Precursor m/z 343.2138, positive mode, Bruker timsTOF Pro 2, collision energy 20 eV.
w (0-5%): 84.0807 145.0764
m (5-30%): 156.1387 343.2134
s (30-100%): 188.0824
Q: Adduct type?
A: [M+H]+
Q: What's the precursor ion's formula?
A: C19H27N4O2+
Q: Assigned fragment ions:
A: 188.0824 C10H10N3O+, 156.1387 C9H18NO+, 145.0764 C9H9N2+
Q: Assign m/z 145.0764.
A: C9H9N2+
Q: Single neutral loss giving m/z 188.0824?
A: C9H17NO
Q: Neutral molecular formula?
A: C19H26N4O2
Q: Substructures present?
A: urea, pyridine, piperidine, imidazole
Q: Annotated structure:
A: Cc1cccc2nc(CNC(=O)N3CCC(OCC4CC4)CC3)cn12
